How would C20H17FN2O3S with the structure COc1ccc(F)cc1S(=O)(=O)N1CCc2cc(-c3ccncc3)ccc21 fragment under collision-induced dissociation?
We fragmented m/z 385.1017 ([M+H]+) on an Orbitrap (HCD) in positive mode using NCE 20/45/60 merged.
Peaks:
- Strong, 30-100%: 169.0888	195.0918 [C13H11N2+]	196.0994	385.1013 [C20H18FN2O3S+]
- Weak, 0-5%: 184.0759
